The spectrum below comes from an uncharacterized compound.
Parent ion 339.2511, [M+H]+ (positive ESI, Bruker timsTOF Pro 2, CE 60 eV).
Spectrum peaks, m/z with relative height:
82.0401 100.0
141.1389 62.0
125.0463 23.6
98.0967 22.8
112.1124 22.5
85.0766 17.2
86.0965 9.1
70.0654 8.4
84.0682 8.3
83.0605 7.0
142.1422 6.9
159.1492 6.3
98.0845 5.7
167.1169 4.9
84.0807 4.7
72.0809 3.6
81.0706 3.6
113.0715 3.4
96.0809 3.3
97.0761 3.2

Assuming [M+H]+, what neutral mass results? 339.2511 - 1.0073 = 338.2438 Da.
Formula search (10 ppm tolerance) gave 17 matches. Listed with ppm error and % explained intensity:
C16H30N6O2 +2.4 ppm, 98%
C21H30N4 -9.5 ppm, 86%
C14H29F3N6 +9.6 ppm, 66%
C21H30N4 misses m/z 125.0463; C16H30N6O2 gets it as C4H5N4O+.
Chosen: C16H30N6O2. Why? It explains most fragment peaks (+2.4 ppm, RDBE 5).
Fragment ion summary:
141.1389 C8H17N2+, loss of C8H14N4O2
125.0463 C4H5N4O+, loss of C12H26N2O
112.1124 C7H14N+, loss of C9H17N5O2
98.0967 C6H12N+, loss of C10H19N5O2
86.0965 C5H12N+, loss of C11H19N5O2
85.0766 C4H9N2+, loss of C12H22N4O2
84.0682 C4H8N2+, loss of C12H23N4O2
82.0401 C3H4N3+, loss of C13H27N3O2
70.0654 C4H8N+, loss of C12H23N5O2
Give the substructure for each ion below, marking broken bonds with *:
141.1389 *N1CCN(CC(*)(C)C)CC1
125.0463 *C(=O)NCc1ncnn1*
85.0766 *N1CCN(*)CC1
84.0682 *N1CCN(*)CC1
The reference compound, CC(C)(O)CN1CCN(C(=O)NCc2ncnn2C(C)(C)C)CC1, has the formula C16H30N6O2.
